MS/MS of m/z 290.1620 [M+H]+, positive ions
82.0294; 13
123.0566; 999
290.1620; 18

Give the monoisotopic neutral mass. 289.1539. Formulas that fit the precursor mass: C9H22F3N5S (-0.3 ppm), C14H19N5O2 (+2.9 ppm), C8H21F2N5O4 (-5.0 ppm), C13H23NO6 (+7.6 ppm); 13 CHNOPSFCl formulas within 10 ppm. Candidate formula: C14H19N5O2. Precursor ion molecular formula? C14H20N5O2+. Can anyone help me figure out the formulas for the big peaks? 123.0566 C6H7N2O+. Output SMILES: Cc1noc(C2CCN(C(=O)c3cn(C)nc3C)CC2)n1. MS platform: Bruker timsTOF Pro 2. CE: 20/40/60 eV combined. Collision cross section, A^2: 171.0.
